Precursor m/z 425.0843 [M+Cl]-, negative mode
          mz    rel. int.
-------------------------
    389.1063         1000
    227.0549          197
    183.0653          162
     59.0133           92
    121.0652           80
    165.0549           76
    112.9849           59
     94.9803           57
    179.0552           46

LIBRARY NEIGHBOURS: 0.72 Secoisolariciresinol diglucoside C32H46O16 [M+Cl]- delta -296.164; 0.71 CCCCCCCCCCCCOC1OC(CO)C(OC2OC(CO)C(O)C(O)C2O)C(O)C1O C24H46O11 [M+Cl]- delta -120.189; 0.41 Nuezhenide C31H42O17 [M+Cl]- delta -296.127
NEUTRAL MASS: 390.1162
FORMULA: C16H22O11
FRAGMENTS: 389.1063 C16H21O11-, 227.0549 C10H11O6-, 183.0653 C9H11O4-
NEUTRAL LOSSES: ClH (hydrogen chloride) to 389.1063
SMILES: CC1OC(=O)CC2C(C(=O)O)=COC(OC3OC(CO)C(O)C(O)C3O)C12
MAIN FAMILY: Oleaceae
INSTRUMENT: Orbitrap ID-X
COLLISION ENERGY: NCE 20%
